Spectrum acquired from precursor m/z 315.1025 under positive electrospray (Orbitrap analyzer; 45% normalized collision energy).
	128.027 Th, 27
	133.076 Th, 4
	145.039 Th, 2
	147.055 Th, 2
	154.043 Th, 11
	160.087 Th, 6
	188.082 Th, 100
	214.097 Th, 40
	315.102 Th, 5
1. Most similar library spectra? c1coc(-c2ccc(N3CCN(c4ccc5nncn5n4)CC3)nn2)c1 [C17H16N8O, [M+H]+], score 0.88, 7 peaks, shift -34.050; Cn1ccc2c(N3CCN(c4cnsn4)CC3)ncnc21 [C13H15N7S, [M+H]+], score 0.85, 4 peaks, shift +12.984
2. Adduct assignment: [M+H]+
3. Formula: C14H14N6OS
4. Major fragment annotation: 214.097 C12H12N3O+; 188.082 C10H10N3O+; 160.087 C9H10N3+; 154.043 C6H8N3S+; 133.076 C8H9N2+; 128.027 C4H6N3S+
5. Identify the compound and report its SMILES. c1coc(-c2ccc(N3CCN(c4nncs4)CC3)nn2)c1
